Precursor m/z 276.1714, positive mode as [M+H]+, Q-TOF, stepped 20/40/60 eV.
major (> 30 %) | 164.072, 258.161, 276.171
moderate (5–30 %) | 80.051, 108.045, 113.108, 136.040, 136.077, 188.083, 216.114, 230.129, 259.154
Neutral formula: C15H21N3O2
Any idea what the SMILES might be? O(CC)c1cccc(CC(=O)N2CC3CCC3(N)C2)n1
